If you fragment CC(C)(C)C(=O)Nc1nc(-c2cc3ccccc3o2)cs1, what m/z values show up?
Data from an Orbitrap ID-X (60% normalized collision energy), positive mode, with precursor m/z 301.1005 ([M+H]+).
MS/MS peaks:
mz_values: [57.070, 147.026, 217.043, 41.038, 189.048]
intensity_values: [100.0, 8.8, 7.6, 4.0, 3.6]
assignment: ["C4H9+", null, "C11H9N2OS+", "C3H5+", "C10H9N2S+"]
